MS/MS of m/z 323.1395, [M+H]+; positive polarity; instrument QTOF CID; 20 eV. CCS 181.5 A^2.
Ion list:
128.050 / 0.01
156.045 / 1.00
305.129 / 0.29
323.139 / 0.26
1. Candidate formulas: C12H24ClN4O2P (-1.0 ppm), C19H18N2O3 (+1.5 ppm), C17H15FN6 (-6.2 ppm), C14H24FO5P (-7.2 ppm); 48 CHNOPSFCl formulas within 10 ppm
2. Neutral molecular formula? C19H18N2O3
3. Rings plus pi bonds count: 12
4. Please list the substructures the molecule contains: amide, methoxy, benzene ring, pyridine
5. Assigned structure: CCOc1ccc(NC(=O)c2cccc3cccnc23)cc1OC
